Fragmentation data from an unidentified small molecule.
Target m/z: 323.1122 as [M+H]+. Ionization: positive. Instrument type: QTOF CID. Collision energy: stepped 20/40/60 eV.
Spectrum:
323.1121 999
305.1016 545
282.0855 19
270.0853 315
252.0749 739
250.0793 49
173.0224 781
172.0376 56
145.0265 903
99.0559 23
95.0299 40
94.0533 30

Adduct [M+H]+ -> M = 323.1122 - 1.0073 = 322.1049 Da
63 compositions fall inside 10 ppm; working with C15H13F3N4O (+2.4 ppm; RDBE 10).
Which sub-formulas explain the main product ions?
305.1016 C15H12F3N4+, loss of water (H2O)
270.0853 C12H11F3N3O+, loss of C3H3N
252.0749 C12H9F3N3+, loss of C3H5NO
250.0793 C12H10F2N3O+, loss of C3H4FN
173.0224 C8H4F3O+, loss of C7H10N4
172.0376 C8H5F3N+, loss of C7H9N3O
145.0265 C7H4F3+, loss of C8H10N4O
Each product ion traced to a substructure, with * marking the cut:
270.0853 *n1nc(NC(=O)c2cccc(C(F)(F)F)c2)cc1C
173.0224 *C(=O)c1cccc(C(F)(F)F)c1
145.0265 *c1cccc(C(F)(F)F)c1
Identity: N-[1-(2-cyanoethyl)-5-methyl-1H-pyrazol-3-yl]-3-(trifluoromethyl)benzamide, C15H13F3N4O, structure Cc1cc(NC(=O)c2cccc(C(F)(F)F)c2)nn1CCC#N.
